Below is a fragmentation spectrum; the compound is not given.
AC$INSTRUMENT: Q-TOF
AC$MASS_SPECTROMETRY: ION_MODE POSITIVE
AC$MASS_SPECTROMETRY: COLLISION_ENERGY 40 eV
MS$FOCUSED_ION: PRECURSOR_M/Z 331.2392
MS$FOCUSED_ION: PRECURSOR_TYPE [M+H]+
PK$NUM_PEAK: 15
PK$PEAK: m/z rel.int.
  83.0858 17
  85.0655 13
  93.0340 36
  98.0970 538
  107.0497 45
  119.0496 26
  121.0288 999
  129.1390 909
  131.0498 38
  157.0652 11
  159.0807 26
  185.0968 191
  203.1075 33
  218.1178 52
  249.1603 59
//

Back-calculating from [M+H]+, 331.2392 - 1.0073 yields a neutral mass of 330.2319 Da.
Within 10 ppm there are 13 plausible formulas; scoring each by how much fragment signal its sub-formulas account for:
C20H30N2O2 +3.6 ppm, 100%
C15H31ClN6 +6.2 ppm, 63%
C13H27FN8O +8.3 ppm, 52%
Record: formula C20H30N2O2; mass accuracy +3.6 ppm; RDBE 7; chosen by fragment support.
Explaining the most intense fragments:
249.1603 C14H21N2O2+, loss of C6H10
218.1178 C13H16NO2+, loss of C7H15N
185.0968 C13H13O+, loss of C7H18N2O
129.1390 C7H17N2+, loss of C13H14O2
121.0288 C7H5O2+, loss of C13H26N2
107.0497 C7H7O+, loss of C13H24N2O
98.0970 C6H12N+, loss of C14H19NO2
Putative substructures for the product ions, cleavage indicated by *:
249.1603 *Oc1ccccc1C(=O)N1CCCC(CNC)C1
129.1390 *N1CCCC(CNC)C1
121.0288 *Oc1ccccc1C(*)=O
107.0497 *C(=O)c1ccccc1*
These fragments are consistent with ({1-[2-(cyclohexyloxy)benzoyl]piperidin-3-yl}methyl)(methyl)amine, C20H30N2O2 (C(NC)C1CCCN(C(=O)c2ccccc2OC2CCCCC2)C1).
